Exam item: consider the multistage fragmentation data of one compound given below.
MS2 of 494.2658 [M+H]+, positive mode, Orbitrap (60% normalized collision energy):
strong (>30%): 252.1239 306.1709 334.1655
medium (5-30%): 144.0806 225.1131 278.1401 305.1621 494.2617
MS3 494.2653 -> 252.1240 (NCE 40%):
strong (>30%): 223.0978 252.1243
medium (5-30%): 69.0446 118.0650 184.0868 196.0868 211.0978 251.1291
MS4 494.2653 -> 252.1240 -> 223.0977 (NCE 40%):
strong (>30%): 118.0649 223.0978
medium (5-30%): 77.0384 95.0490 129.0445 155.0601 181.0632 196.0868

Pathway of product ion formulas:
C29H32N7O+ -(C15H18N2O)-> C14H14N5+ -(CH3N)-> C13H11N4+
1. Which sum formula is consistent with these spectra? C29H31N7O
2. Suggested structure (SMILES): c1(N2CCC(C(=O)NCCc3c[nH]c4ccccc34)CC2)nnc(C)c2c(C)n(-c3ccccc3)nc12
3. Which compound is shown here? 1-{3,4-DIMETHYL-2-PHENYL-2H-PYRAZOLO[3,4-D]PYRIDAZIN-7-YL}-N-[2-(1H-INDOL-3-YL)ETHYL]PIPERIDINE-4-CARBOXAMIDE
